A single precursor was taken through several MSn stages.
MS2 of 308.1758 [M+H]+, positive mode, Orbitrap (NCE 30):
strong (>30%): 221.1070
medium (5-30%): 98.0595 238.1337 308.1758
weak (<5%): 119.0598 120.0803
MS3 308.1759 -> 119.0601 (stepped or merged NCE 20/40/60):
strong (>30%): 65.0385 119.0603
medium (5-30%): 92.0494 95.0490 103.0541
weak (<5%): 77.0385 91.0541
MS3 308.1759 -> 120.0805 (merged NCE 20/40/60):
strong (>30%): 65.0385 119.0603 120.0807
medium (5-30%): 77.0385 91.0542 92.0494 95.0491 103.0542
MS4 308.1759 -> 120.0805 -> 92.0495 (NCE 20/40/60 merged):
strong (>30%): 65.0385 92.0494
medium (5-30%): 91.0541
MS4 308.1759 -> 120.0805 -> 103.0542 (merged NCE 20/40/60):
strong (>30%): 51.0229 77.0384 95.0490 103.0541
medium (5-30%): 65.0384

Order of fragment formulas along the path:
C19H22N3O+ -(C12H15NO)-> C7H7N2+
C19H22N3O+ -(C11H12N2O)-> C8H10N+ -(C2H4)-> C6H6N+
C19H22N3O+ -(C11H12N2O)-> C8H10N+ -(H3N)-> C8H7+
Question: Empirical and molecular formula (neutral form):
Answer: C19H21N3O
Question: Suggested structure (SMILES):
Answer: CC(C)C(=O)NC(Cc1ccccc1)c1nc2ccccc2[nH]1
